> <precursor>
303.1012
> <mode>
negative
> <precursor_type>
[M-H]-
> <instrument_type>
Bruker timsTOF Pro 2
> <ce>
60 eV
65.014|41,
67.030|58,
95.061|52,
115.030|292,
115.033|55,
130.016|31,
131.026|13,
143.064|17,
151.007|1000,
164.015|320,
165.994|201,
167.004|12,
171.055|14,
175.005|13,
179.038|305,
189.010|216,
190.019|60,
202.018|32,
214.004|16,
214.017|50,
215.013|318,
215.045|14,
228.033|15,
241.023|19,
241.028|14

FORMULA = C15H17ClN4O
SMILES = O=C(Nc1cc(Cl)ccc1NC1CC1)c1cnn(CC)c1
